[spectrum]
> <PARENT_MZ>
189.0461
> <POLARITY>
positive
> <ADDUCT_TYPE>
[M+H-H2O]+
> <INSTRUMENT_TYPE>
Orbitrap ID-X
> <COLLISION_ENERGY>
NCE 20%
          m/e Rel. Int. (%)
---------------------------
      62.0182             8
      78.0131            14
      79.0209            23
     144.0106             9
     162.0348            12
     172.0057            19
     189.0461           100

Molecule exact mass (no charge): 206.0492. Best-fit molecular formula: C10H7FN2O2. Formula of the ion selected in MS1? C10H6FN2O+. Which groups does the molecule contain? carboxylic acid; benzene ring; pyrazole; aryl fluoride. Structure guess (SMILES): O=C(O)c1cn[nH]c1-c1ccc(F)cc1. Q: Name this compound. 3-(4-fluorophenyl)-1H-pyrazole-4-carboxylic acid.
